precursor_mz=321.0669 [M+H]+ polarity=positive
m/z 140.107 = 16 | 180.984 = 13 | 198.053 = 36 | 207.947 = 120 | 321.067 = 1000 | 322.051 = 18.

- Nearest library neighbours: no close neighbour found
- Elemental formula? C12H17ClN2O4S
- Fragment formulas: 207.947 C5H3ClNO4S+
- How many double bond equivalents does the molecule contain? 5
- Functional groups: amide, sulfonamide, piperidine, furan, aryl chloride
- Structural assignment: CCC1CCCN(C(=O)c2cc(S(N)(=O)=O)oc2Cl)C1
- Instrument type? Orbitrap ID-X
- Energy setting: NCE 20%
